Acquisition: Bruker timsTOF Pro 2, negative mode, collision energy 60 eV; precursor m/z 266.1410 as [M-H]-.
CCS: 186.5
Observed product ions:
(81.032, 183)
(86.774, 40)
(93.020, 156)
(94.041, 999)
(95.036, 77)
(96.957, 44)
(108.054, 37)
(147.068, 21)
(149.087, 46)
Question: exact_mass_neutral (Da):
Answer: 267.1484
Question: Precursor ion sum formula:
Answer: C15H16N5-
Question: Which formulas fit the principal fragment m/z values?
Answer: 94.041 C4H4N3-, 93.020 C3HN4-, 81.032 C3H3N3-
Question: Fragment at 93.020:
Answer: C3HN4-
Question: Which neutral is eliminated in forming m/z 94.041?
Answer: C11H12N2
Question: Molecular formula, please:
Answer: C15H17N5
Question: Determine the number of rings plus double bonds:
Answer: 10
Question: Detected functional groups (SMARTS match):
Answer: tertiary amine; nitrile; benzene ring; piperidine
Question: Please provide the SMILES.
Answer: N#Cc1cccc(CN2CCCCC2c2nnc[nH]2)c1
Question: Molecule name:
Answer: 3-{[2-(4H-1,2,4-triazol-3-yl)piperidin-1-yl]methyl}benzonitrile
